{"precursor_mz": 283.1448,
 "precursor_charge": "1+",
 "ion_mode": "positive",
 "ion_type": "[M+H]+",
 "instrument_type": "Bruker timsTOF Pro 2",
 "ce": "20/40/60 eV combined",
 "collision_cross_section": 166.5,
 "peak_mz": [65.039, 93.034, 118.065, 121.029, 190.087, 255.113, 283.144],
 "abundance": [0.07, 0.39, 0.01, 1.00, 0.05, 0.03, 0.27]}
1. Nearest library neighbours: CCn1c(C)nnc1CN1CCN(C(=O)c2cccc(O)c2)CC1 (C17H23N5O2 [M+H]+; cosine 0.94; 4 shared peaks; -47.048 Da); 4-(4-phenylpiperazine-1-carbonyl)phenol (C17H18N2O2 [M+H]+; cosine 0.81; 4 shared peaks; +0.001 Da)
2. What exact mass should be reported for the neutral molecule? 282.1368
3. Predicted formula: C17H18N2O2
4. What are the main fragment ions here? 190.087 C11H12NO2+, 121.029 C7H5O2+, 93.034 C6H5O+, 65.039 C5H5+
5. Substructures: amide, phenol, aniline nitrogen, benzene ring, pyrrolidine
6. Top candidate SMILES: O=C(c1cccc(O)c1)N1CCC(Nc2ccccc2)C1
